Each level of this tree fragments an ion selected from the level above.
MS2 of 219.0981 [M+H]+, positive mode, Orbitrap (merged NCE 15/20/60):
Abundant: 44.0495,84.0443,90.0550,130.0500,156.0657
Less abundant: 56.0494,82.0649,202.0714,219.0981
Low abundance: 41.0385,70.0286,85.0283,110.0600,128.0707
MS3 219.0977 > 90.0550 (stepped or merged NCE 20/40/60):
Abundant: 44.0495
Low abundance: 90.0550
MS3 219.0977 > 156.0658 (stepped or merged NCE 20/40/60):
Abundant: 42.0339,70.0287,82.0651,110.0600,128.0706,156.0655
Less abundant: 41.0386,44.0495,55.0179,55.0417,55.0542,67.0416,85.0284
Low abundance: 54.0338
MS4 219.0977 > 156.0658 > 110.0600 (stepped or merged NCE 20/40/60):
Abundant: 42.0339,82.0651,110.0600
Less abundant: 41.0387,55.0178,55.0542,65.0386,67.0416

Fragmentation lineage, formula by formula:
C8H15N2O5+ -(C5H7NO3)-> C3H8NO2+
C8H15N2O5+ -(CH5NO2)-> C7H10NO3+ -(CH2O2)-> C6H8NO+
From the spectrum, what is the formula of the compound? C8H14N2O5. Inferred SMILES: CC(NC(=O)CCC(N)C(=O)O)C(=O)O. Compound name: Gamma-Glutamylalanine.
